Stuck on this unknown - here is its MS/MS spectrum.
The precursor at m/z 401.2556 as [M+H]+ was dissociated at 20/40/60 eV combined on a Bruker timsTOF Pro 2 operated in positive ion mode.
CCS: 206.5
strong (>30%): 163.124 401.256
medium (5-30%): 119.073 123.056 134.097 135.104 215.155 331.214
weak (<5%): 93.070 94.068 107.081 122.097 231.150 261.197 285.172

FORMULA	C22H32N4O3
GROUPS	tertiary amine, pyridine, piperidine
SMILES	O1CCCC1c1noc(C2(OCC)CCN(Cc3cccc(C(C)C)n3)CC2)n1
NAME	2-[(4-ethoxy-4-{3-[(2R)-oxolan-2-yl]-1,2,4-oxadiazol-5-yl}piperidin-1-yl)methyl]-6-(propan-2-yl)pyridine
